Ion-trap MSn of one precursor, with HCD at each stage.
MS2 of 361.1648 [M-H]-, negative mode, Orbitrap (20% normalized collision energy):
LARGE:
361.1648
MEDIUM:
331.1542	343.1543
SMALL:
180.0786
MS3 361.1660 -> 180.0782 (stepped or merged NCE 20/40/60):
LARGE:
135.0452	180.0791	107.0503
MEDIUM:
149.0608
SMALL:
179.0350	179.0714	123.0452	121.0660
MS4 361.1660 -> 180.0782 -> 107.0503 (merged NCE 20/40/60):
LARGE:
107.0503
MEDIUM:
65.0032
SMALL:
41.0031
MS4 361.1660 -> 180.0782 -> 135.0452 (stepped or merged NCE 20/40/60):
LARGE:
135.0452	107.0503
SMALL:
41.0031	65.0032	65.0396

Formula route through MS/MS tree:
C20H25O6- -(C10H13O3)-> C10H12O3- -(C3H5O2)-> C7H7O-
C20H25O6- -(C10H13O3)-> C10H12O3- -(C2H5O)-> C8H7O2-
1. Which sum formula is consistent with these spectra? C20H26O6
2. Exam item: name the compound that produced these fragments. Tetrahydrodehydrodiconiferyl alcohol
3. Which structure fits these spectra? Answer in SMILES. COc1cc(CC(CO)c2cc(CCCO)cc(OC)c2O)ccc1O
